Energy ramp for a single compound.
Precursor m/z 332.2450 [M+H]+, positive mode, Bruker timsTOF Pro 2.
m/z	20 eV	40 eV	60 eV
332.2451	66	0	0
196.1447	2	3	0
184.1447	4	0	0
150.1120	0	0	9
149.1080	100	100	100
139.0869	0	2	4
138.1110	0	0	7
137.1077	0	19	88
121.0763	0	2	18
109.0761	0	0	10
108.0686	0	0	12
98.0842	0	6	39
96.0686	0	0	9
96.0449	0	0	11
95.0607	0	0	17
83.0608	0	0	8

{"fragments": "149.1080 C9H13N2+; 137.1077 C8H13N2+; 121.0763 C7H9N2+; 108.0686 C6H8N2+; 98.0842 C5H10N2+; 96.0449 C5H6NO+; 95.0607 C5H7N2+", "formula": "C18H29N5O", "smiles": "Cc1nc2n(c1CN1CCN(C3CCN(C)C3=O)CC1)CCCC2"}
